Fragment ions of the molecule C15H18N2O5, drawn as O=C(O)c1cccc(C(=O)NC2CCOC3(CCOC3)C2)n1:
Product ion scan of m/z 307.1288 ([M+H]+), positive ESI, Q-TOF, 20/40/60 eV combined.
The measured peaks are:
[77.039]=166 [C6H5+]
[91.055]=119 [C7H7+]
[93.070]=243 [C7H9+]
[94.029]=244 [C5H4NO+]
[94.066]=146 [C6H8N+]
[95.086]=329 [C7H11+]
[97.065]=196 [C6H9O+]
[121.040]=220 [C6H5N2O+]
[122.024]=601 [C6H4NO2+]
[123.081]=232 [C8H11O+]
[140.107]=314 [C8H14NO+]
[141.091]=697 [C8H13O2+]
[149.035]=239 [C7H5N2O2+]
[150.019]=162 [C7H4NO3+]
[167.045]=1000 [C7H7N2O3+]
[193.061]=134 [C9H9N2O3+]
[205.061]=104 [C10H9N2O3+]
[223.072]=122 [C10H11N2O4+]
[289.119]=171 [C15H17N2O4+]
[307.129]=300 [C15H19N2O5+]
Collision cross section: 177.6
